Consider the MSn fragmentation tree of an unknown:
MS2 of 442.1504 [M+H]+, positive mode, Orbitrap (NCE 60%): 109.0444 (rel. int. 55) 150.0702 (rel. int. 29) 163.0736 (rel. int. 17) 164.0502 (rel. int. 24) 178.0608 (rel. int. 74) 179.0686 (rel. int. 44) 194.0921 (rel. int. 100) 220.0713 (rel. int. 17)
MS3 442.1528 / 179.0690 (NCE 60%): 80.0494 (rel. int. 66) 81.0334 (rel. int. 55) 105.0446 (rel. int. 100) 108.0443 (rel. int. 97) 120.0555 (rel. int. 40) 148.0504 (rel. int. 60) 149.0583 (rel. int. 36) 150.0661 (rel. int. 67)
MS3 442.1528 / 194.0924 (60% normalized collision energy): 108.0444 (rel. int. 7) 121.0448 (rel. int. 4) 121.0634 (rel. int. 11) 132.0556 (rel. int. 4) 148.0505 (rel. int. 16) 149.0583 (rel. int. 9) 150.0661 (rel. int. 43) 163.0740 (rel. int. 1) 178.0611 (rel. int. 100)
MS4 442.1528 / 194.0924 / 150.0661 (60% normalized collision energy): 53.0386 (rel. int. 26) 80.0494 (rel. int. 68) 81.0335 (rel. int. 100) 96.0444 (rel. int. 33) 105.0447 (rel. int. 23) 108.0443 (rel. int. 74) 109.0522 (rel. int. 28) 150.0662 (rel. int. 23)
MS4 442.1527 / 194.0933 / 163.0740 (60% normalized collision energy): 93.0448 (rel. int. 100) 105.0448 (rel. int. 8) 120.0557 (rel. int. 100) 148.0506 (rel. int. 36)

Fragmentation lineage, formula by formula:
C21H21FN5O5+, minus C13H12FN2O3 gives C8H9N3O2+
C21H21FN5O5+, minus C12H9FN2O3 gives C9H12N3O2+, minus C2H4O gives C7H8N3O+
Which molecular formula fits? C21H20FN5O5. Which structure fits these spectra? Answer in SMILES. c12cc(OC)c(OC)cc1[nH]c(NC(=O)CN1C(=O)NC(C)(c3ccc(F)cc3)C1=O)n2.
